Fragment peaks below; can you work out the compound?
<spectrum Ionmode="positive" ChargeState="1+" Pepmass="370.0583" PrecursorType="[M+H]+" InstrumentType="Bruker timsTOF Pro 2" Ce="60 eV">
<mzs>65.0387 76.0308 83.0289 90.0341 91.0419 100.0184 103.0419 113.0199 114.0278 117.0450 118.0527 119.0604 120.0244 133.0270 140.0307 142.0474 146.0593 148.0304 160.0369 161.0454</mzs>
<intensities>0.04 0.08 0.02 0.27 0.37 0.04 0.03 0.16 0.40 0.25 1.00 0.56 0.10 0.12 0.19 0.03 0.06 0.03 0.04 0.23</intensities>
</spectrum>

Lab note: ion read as [M+H]+, so M = 370.0583 - 1.0073 = 369.0510 Da.
Exam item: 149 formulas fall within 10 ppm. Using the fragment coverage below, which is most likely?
C16H8FN5O5 +0.2 ppm, 100%
C14H10F3N5O2S +0.8 ppm, 100%
C13H12ClF4N3O3 +1.9 ppm, 100%
C11H11F4N5O3S -2.3 ppm, 100%
Both C14H10F3N5O2S and C16H8FN5O5 account for the product ions equally. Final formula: C14H10F3N5O2S (+0.8 ppm, RDBE 11).
Which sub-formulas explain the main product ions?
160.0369 C7H5F3N+, loss of C7H6N4O2S
140.0307 C7H4F2N+, loss of C7H7FN4O2S
120.0244 C7H3FN+, loss of C7H8F2N4O2S
90.0341 C6H4N+, loss of C8H7F3N4O2S
For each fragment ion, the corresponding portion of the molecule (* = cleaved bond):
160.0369 *Nc1cccc(C(F)(F)F)c1
90.0341 *Nc1cccc(*)c1
Match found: C14H10F3N5O2S / O=S(=O)(Nc1cccc(C(F)(F)F)c1)c1cccc(-n2cnnn2)c1
